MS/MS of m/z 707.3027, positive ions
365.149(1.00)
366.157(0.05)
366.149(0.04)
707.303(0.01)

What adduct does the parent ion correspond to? [2M+Na]+
Proposed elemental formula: C19H22N2O4
MS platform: Bruker timsTOF Pro 2
Which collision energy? 20 eV
Collision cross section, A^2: 264.2
